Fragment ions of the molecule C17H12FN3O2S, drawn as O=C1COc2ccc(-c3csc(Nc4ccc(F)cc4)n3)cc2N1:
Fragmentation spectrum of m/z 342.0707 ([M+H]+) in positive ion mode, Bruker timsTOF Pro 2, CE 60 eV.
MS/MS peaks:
95.0299:24 110.0407:30 120.0450:21 121.0114:100 132.0451:19 134.0076:47 134.0608:34 136.0226:65 137.0518:37 144.0453:45 148.0225:21 150.0158:25 151.0326:67 152.0170:18 164.0172:37 173.0482:32 176.0183:38 257.0550:40 285.0497:44
